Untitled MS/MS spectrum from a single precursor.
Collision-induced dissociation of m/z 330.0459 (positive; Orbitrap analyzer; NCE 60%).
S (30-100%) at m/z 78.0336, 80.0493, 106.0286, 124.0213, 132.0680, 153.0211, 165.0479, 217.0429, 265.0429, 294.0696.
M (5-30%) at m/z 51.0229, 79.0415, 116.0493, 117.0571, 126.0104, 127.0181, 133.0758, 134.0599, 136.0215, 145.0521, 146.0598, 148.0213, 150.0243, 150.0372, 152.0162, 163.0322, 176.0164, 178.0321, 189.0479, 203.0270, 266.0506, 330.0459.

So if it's [M+H]+, the molecule itself is 330.0459 - 1.0073 = 329.0386 Da.
How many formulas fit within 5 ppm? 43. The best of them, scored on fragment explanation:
C15H12N3O2PS -0.5 ppm, 91%
C16H12ClN3OS -1.0 ppm, 100%
C14H8FN5O2S +1.1 ppm, 91%
C13H13ClFN3O2S -4.5 ppm, 100%
Parsimony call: C16H12ClN3OS (-1.0 ppm, RDBE 12) beats C13H13ClFN3O2S, which covers the fragments equally but needs more heteroatom kinds.
Product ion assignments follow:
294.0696 C16H12N3OS+, loss of hydrogen chloride (ClH)
217.0429 C11H9N2OS+, loss of C5H4ClN
106.0286 C6H4NO+, loss of C10H9ClN2S
80.0493 C5H6N+, loss of C11H7ClN2OS
78.0336 C5H4N+, loss of C11H9ClN2OS
Possible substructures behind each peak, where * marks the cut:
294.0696 *c1ccc(Nc2nc(C)c(C(=O)c3ccncc3)s2)cc1
217.0429 *C(=O)c1sc(Nc2ccc(*)cc2)nc1C
106.0286 *C(=O)c1ccncc1
80.0493 *c1ccncc1
Spectrum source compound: Cc1nc(Nc2ccc(Cl)cc2)sc1C(=O)c1ccncc1, C16H12ClN3OS.
